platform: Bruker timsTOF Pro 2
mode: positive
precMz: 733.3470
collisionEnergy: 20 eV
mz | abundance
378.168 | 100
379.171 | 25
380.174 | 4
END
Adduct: [2M+Na]+
What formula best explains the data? C21H25NO4
Main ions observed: 378.168 C21H25NNaO4+
